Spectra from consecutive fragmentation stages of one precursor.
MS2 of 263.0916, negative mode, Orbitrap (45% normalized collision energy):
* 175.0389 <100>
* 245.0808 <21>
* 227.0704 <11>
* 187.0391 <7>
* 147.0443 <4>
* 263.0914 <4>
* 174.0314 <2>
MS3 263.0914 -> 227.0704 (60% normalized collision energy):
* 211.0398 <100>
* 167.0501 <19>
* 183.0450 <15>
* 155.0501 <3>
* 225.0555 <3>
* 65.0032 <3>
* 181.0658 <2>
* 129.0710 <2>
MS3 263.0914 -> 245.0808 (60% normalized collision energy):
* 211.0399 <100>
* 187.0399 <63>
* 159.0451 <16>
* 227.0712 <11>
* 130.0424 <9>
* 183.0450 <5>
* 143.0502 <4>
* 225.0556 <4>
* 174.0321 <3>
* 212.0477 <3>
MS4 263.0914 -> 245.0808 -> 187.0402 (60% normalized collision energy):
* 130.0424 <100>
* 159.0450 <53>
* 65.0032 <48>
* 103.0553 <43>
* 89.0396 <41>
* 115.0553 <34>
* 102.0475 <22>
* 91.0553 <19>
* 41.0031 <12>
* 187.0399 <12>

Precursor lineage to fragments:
C14H15O5- -(H4O2)-> C14H11O3-
C14H15O5- -(H2O)-> C14H13O4- -(C3H6O)-> C11H7O3-
Ion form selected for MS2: [M-H]-
What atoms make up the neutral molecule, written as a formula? C14H16O5
Structural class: Coumarins and derivatives
Resolved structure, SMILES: CC(C)(O)C(O)Cc1cc2ccc(=O)oc2cc1O
Common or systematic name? (+)-Peusedanol
